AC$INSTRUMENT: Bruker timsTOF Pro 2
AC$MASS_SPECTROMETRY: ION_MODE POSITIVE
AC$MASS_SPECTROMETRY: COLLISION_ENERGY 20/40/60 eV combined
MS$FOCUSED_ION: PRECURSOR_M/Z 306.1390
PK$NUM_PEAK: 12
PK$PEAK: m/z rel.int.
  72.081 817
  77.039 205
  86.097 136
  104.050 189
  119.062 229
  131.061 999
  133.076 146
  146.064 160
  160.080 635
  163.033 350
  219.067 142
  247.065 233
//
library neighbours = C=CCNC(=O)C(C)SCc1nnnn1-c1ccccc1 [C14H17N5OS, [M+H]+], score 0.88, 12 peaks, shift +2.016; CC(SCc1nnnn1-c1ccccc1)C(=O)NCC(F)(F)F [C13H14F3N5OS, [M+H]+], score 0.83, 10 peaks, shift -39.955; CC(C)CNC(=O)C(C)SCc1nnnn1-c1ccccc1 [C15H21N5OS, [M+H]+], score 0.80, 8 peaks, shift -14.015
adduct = [M+H]+
formula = C14H19N5OS
fragments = 247.065 C11H11N4OS+, 160.080 C7H14NOS+, 72.081 C4H10N+
name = 2-{[(1-phenyl-1H-1,2,3,4-tetrazol-5-yl)methyl]sulfanyl}-N-propylpropanamide
smiles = c1ccccc1-n1nnnc1CSC(C)C(=O)NCCC
